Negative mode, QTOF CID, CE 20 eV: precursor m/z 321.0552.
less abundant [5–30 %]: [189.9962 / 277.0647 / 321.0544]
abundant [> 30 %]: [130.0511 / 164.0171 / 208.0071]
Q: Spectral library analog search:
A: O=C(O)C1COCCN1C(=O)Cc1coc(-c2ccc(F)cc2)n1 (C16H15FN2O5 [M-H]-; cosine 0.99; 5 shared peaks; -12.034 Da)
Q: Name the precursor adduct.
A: [M-H]-
Q: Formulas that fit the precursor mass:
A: C12H8F2N6O3 (-0.4 ppm), C14H14N2O5S (+0.4 ppm), C8H19ClN2O7S (+7.2 ppm), C10H5F3N10 (-8.1 ppm); 97 CHNOPSFCl formulas within 10 ppm
Q: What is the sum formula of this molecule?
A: C14H14N2O5S
Q: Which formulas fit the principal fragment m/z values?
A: 277.0647 C13H13N2O3S-, 189.9962 C9H4NO2S-, 164.0171 C8H6NOS-, 130.0511 C5H8NO3-
Q: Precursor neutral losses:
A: CO2 (carbon dioxide) to 277.0647
Q: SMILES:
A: O=C(O)C1COCCN1C(=O)Cc1coc(-c2cccs2)n1
